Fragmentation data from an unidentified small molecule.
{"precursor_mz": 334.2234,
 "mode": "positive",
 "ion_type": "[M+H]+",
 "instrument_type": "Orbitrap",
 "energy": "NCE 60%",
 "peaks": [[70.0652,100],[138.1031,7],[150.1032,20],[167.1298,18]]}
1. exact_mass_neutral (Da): 333.2165
2. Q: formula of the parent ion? C17H28N5O2+
3. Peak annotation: 167.1298 C8H15N4+, 150.1032 C8H12N3+, 70.0652 C4H8N+
4. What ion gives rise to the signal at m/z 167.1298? C8H15N4+
5. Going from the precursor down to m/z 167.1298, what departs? C9H13NO2
6. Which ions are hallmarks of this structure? 70.0652 = pyrrolinium (proline/pyrrolidine immonium)
7. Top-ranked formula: C17H27N5O2
8. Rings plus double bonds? 7
9. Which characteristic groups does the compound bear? amide; pyrrolidine
10. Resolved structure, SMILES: C1(C(=O)NCc2nnc3n2CCCCC3)CCCN1C(=O)CCC
